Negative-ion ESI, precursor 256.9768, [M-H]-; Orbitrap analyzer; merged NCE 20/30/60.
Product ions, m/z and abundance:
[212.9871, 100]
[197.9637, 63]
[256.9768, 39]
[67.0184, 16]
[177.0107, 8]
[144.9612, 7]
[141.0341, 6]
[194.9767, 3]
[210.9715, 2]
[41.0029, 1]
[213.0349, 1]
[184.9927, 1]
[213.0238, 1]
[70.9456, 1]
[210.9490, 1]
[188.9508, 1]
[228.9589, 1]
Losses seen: CO2 (carbon dioxide) to 212.9871. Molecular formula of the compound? C11H8Cl2O3. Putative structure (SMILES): O=C(O)C1CC1C(=O)c1ccc(Cl)c(Cl)c1.
